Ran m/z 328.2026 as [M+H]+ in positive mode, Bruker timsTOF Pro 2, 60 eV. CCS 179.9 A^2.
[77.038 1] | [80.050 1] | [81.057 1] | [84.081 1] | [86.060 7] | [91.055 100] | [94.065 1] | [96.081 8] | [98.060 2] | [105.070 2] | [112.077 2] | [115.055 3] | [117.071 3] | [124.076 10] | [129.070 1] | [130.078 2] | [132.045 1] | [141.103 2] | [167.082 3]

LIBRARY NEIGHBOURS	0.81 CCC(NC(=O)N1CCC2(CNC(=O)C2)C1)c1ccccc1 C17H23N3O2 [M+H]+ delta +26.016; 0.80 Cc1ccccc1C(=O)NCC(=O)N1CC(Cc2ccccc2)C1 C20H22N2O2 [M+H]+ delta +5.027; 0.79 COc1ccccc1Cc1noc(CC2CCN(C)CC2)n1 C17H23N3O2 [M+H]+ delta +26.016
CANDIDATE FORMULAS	C19H25N3O2 (+2.0 ppm), C9H26FN9OS (-3.6 ppm), C17H24F3N3 (+9.4 ppm); 27 CHNOPSFCl formulas within 10 ppm
FORMULA	C19H25N3O2
DIAGNOSTIC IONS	91.055 = benzyl/tropylium
RDBE	9
SMILES	O=C(NC(CC1CC1)c1ccccc1)N1CC(N2CCCC2=O)C1
NAME	N-(2-cyclopropyl-1-phenylethyl)-3-(2-oxopyrrolidin-1-yl)azetidine-1-carboxamide
